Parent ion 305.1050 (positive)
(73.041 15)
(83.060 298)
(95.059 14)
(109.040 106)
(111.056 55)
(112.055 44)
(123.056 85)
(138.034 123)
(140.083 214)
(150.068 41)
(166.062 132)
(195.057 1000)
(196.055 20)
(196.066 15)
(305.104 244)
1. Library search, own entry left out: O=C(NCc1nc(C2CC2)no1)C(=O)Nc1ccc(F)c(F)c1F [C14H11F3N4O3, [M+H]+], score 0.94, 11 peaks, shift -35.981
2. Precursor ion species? [M+H]+
3. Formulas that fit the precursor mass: C14H13FN4O3 (+1.8 ppm), C11H18Cl2N6 (+2.4 ppm), C17H20OS2 (+7.1 ppm), C9H22ClN2O5P (+7.4 ppm), C11H23ClFO4P (-9.6 ppm); 54 CHNOPSFCl formulas within 10 ppm
4. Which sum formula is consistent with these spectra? C14H13FN4O3
5. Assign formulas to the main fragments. 195.057 C9H8FN2O2+; 112.055 C6H7FN+; 111.056 C5H7N2O+; 109.040 C5H5N2O+; 83.060 C4H7N2+
6. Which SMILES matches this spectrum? O=C(NCc1nc(C2CC2)no1)C(=O)Nc1cccc(F)c1
7. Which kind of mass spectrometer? Bruker timsTOF Pro 2
8. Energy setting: 20 eV
9. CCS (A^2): 176.1
